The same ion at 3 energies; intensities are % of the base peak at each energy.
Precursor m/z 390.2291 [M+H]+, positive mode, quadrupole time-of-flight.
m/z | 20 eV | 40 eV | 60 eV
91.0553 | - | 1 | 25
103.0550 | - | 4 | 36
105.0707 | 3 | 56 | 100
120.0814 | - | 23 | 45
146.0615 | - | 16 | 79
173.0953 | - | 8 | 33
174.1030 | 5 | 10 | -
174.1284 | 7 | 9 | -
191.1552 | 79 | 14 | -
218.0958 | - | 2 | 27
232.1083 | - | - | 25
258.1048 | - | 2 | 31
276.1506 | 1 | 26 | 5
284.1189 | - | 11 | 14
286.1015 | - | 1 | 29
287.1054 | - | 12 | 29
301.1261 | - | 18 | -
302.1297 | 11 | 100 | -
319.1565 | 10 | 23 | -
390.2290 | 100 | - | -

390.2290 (C23H28N5O+) is most intense at low collision energy but is overtaken by 105.0707 (C8H9+) at high collision energy.
Q: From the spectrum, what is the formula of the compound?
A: C23H27N5O
Q: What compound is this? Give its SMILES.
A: c1(NC(=O)NCc2cccc(CN3CCCC3)c2)nn(C)cc1-c1ccccc1
